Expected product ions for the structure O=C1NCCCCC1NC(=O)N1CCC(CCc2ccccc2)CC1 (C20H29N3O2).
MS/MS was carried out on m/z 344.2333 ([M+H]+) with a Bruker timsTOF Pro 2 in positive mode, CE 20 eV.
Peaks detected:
        M/Z  Relative %  annotation
    155.082          34  C7H11N2O2+
    190.160         100    C13H20N+
    216.139           9   C14H18NO+
    344.234          21 C20H30N3O2+
CCS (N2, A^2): 192.2
